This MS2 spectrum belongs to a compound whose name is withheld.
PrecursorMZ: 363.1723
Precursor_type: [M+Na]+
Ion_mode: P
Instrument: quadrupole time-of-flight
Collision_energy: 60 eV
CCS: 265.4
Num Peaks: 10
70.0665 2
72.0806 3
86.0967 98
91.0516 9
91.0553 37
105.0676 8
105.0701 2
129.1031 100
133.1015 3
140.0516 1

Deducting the [M+Na]+ adduct from the precursor gives 363.1723 - 22.9892 = 340.1831 Da.
Formula: C17H28N2O3S, +3.0 ppm, RDBE 5 (one of 39 candidates at 10 ppm).
Formulas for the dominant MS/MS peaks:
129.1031 C6H13N2O+, loss of C11H15NaO2S
86.0967 C5H12N+, loss of C12H16NNaO3S
Output: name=3-ethyl-3-(1-methanesulfonylpropan-2-yl)-1-(2-methyl-2-phenylpropyl)urea; formula=C17H28N2O3S; smiles=CCN(C(=O)NCC(C)(C)c1ccccc1)C(C)CS(C)(=O)=O
